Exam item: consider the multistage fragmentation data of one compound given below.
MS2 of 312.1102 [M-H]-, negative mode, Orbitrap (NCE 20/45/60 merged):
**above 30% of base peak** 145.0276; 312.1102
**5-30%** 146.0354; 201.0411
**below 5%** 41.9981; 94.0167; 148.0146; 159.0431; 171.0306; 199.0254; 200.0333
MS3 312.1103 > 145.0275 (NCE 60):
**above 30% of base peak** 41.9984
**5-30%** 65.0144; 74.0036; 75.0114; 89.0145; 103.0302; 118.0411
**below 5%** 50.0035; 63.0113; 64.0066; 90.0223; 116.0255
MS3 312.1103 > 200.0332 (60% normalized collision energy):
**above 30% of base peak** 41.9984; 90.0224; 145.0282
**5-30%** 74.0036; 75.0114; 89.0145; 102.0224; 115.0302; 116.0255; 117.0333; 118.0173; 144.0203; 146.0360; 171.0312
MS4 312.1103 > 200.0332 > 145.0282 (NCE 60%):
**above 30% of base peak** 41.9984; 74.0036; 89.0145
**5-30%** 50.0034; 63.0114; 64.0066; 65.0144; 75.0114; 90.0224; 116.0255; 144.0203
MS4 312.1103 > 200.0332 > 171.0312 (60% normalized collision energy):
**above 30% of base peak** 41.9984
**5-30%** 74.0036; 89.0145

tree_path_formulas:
C15H14N5O3- -(C8H11N2O2)-> C7H3N3O-
C15H14N5O3- -(C6H10NO)-> C9H4N4O2- -(C2HNO)-> C7H3N3O-
C15H14N5O3- -(C6H10NO)-> C9H4N4O2- -(CHO)-> C8H3N4O-
Give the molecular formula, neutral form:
C15H15N5O3
Elucidated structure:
O=C(c1cc2c(=O)nc[nH]c2cn1)N1CCN(C2CC2)C(=O)C1
